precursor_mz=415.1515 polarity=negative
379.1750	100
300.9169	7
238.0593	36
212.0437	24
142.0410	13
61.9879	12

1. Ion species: [M+Cl]-
2. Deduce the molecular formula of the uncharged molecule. C19H23F3N4O
3. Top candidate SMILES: FC(F)(F)c1nc(NC2CCN(CC3CCCO3)CC2)c2ccccc2n1
4. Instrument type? Orbitrap ID-X, MSn scans merged into one pseudo-MS2
5. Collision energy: NCE 15/20/40/60 merged
